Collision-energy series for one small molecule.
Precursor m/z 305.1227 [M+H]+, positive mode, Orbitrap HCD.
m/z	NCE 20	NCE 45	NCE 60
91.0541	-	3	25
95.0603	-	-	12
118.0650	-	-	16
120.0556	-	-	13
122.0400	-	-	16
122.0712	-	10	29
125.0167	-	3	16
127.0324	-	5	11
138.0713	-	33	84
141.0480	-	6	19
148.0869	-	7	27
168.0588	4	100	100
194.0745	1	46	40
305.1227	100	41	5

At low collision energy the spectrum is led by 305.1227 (C15H18FN4S+); at high energy, 168.0588 (C7H10N3S+) takes over.
{"fragments": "194.0745 C9H12N3S+, 168.0588 C7H10N3S+, 148.0869 C8H10N3+, 138.0713 C8H9FN+, 127.0324 C5H7N2S+, 125.0167 C5H5N2S+, 122.0712 C6H8N3+, 122.0400 C7H5FN+", "formula": "C15H17FN4S", "smiles": "CSc1nccc(N2CCN(c3ccccc3F)CC2)n1", "name": "4-[4-(2-fluorophenyl)piperazin-1-yl]-2-(methylsulfanyl)pyrimidine"}
